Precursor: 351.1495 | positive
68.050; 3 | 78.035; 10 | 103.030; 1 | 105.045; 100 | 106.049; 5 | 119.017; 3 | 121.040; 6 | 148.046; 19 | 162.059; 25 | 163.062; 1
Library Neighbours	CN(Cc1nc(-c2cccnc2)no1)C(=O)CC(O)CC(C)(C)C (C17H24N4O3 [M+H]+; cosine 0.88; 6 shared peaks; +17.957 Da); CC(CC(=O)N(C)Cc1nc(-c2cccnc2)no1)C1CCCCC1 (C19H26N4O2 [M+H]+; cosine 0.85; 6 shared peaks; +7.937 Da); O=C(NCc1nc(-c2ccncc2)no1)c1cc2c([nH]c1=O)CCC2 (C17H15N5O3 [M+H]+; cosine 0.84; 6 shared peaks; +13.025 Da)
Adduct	[M+H]+
Neutral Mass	350.1413
Candidate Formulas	C16H22N4O3S (+2.7 ppm), C14H24F5O2P (-3.4 ppm), C15H24ClFN2O4 (+3.9 ppm), C16H25ClF2N2S (+7.8 ppm); 70 CHNOPSFCl formulas within 10 ppm
Formula	C16H22N4O3S
Fragments	162.059 C6H12NO2S+, 119.017 C4H7O2S+, 78.035 C5H4N+
Smiles	CCCCN(Cc1nc(-c2cccnc2)no1)C1CCS(=O)(=O)C1
Instrument	Bruker timsTOF Pro 2
Collision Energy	60 eV
Ccs	185.7
